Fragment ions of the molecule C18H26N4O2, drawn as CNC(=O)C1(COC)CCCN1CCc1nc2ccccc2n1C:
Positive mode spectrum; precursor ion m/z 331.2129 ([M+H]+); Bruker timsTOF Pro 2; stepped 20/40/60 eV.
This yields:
82.0660 16 C5H8N+
85.0656 2 C5H9O+
110.0607 2 C6H8NO+
114.0921 100 C6H12NO+
153.1029 12 C8H13N2O+
159.0922 2 C10H11N2+
185.1293 72 C9H17N2O2+
331.2136 21 C18H27N4O2+
CCS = 179.6
